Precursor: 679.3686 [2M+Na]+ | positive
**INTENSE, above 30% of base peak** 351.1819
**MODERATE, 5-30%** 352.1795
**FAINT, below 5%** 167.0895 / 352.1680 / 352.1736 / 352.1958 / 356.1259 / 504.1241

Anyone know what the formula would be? C18H24N4O2. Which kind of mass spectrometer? Bruker timsTOF Pro 2. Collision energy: stepped 20/40/60 eV. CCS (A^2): 254.8.
